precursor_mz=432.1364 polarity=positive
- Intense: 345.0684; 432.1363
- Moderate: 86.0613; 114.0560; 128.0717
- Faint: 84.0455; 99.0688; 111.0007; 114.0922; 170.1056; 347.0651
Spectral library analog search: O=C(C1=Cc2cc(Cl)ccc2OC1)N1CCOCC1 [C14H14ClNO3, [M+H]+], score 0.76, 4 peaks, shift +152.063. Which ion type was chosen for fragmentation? [M+H]+. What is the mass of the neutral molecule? 431.1282. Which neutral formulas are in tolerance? C26H22ClNO3 (+0.7 ppm), C18H26ClN3O5S (+2.2 ppm), C15H23FN7O3PS (-3.1 ppm), C15H26N7O2PS2 (-8.3 ppm); 221 CHNOPSFCl formulas within 10 ppm. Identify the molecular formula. C18H26ClN3O5S. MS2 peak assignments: 345.0684 C14H18ClN2O4S+; 128.0717 C6H10NO2+; 86.0613 C4H8NO+. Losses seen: C4H9NO (morpholine) to 345.0684. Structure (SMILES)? CN(CCN1CCOCC1)C(=O)C1CN(S(=O)(=O)c2ccccc2Cl)CCO1. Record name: 4-(2-chlorobenzenesulfonyl)-N-methyl-N-[2-(morpholin-4-yl)ethyl]morpholine-2-carboxamide. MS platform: Bruker timsTOF Pro 2. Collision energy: 20/40/60 eV combined. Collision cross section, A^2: 187.4.
